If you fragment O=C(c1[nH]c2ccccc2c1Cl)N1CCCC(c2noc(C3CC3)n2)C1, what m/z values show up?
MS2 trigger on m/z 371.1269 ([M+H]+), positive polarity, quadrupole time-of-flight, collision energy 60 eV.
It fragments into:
**Weak (≤ 5 %)** 97.077 [C5H9N2+] 82.066 [C5H8N+]
**Medium (5–30 %)** 178.006 [C9H5ClNO+] 109.076 [C6H9N2+] 194.130 [C10H16N3O+] 165.104 84.081 [C5H10N+] 127.087
**Strong (> 30 %)** 126.103 [C6H12N3+] 150.011 [C8H5ClN+] 123.000
